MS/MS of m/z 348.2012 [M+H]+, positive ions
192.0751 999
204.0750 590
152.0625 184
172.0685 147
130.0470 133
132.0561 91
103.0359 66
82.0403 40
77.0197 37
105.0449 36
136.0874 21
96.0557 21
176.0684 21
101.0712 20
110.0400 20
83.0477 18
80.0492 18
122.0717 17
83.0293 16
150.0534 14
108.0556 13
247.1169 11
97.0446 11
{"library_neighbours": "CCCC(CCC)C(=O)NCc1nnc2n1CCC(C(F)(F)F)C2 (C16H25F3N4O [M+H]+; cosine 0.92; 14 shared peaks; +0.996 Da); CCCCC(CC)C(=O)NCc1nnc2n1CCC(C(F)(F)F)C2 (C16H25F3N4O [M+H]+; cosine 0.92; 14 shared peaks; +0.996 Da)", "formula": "C15H24F3N5O", "groups": "amide, secondary amine, trifluoromethyl", "smiles": "CC(NCc1nnc2n1CC(C(F)(F)F)CC2)C(=O)NC(C)(C)C", "instrument": "Bruker timsTOF Pro 2", "collision_energy": "60 eV", "ccs": "182.7"}
